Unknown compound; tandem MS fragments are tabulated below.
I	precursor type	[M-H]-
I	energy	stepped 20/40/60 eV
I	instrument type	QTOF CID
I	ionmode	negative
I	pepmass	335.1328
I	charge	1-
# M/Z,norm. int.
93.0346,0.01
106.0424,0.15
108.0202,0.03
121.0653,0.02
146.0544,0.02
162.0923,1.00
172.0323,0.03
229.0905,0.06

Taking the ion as [M-H]-, the neutral mass is 335.1328 + 1.0073 = 336.1401 Da.
Candidate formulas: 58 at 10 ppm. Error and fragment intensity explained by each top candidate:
C11H24N6O2S2 -0.4 ppm, 100%
C16H18F2N4O2 +0.9 ppm, 100%
C11H16N10O3 -1.8 ppm, 100%
C10H20N6O7 +2.2 ppm, 100%
Both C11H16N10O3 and C16H18F2N4O2 rationalize the MS/MS pattern to the same extent, and the correct formula is C16H18F2N4O2 (+0.9 ppm, RDBE 9).
Candidate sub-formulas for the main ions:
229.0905 C9H11F2N4O-, loss of C7H6O
172.0323 C6H4F2N3O-, loss of C10H13NO
162.0923 C10H12NO-, loss of C6H5F2N3O
Substructure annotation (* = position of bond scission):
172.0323 *C(=O)Nc1cnn(CC(F)F)c1
162.0923 *N1Cc2ccccc2OCC1C
Here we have N-[1-(2,2-difluoroethyl)-1H-pyrazol-4-yl]-3-methyl-2,3,4,5-tetrahydro-1,4-benzoxazepine-4-carboxamide, C16H18F2N4O2, whose SMILES is c1(NC(=O)N2Cc3ccccc3OCC2C)cnn(CC(F)F)c1.
